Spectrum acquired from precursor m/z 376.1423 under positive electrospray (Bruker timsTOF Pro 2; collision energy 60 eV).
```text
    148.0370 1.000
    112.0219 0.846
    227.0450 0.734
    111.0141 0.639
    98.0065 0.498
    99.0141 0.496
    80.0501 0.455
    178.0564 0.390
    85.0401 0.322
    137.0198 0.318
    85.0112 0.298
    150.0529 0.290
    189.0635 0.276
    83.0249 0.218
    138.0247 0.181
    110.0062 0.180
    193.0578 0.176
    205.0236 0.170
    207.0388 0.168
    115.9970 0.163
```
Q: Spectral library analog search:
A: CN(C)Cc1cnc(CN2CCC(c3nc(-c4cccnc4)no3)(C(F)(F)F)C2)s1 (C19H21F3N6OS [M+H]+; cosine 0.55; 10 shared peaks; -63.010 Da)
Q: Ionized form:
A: [M+H]+
Q: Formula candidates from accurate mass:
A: C10H24ClFN7O3P (-0.2 ppm), C15H20F3N5OS (+2.6 ppm), C12H19ClFN9O2 (+4.3 ppm), C12H18F5N5O3 (+5.4 ppm), C11H23ClFN5O6 (+7.8 ppm); 94 CHNOPSFCl formulas within 10 ppm
Q: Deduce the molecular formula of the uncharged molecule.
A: C15H20F3N5OS
Q: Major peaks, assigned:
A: 227.0450 C10H9F2N2S+; 148.0370 C6H5F3N+; 112.0219 C5H6NS+; 99.0141 C4H5NS+; 85.0401 C3H5N2O+
Q: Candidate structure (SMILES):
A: Cc1noc(C2(C(F)(F)F)CCN(Cc3ncc(CN(C)C)s3)C2)n1
